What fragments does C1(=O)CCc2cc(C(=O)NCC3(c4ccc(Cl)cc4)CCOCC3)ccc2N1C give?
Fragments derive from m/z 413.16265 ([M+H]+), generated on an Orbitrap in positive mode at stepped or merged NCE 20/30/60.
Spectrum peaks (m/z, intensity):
115.05417	2
117.05726	3
132.08073	6
142.06517	4
160.07564	5
178.08641	6
188.07054	100
